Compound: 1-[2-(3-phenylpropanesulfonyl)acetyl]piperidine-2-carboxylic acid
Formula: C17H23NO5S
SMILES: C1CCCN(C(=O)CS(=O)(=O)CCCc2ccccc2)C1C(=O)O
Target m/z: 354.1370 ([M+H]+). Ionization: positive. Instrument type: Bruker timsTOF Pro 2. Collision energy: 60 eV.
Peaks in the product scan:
strong (>30%): 91.055 84.081
medium (5-30%): 117.070
weak (<5%): 115.054 110.060 83.074 82.065
